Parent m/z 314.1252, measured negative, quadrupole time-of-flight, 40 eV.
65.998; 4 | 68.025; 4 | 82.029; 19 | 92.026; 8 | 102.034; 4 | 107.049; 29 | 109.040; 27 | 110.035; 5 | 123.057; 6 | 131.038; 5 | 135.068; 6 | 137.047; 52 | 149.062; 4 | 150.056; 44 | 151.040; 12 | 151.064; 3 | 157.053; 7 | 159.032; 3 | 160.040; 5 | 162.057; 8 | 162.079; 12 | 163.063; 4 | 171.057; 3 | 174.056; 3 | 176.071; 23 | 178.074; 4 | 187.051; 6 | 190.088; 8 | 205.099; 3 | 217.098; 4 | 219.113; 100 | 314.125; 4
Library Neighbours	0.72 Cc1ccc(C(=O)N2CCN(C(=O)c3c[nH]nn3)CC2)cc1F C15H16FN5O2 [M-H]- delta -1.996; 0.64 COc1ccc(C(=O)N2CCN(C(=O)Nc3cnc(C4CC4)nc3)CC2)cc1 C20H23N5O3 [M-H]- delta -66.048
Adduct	[M-H]-
Candidate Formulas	C11H21F3N3O2P (+0.4 ppm), C13H19F2N5S (-1.4 ppm), C15H17N5O3 (-2.1 ppm), C12H26FNO3S2 (-4.2 ppm), C12H20F3NO5 (+9.9 ppm); 36 CHNOPSFCl formulas within 10 ppm
Formula	C15H17N5O3
Smiles	COc1cccc(C(=O)N2CCN(C(=O)c3c[nH]nn3)CC2)c1
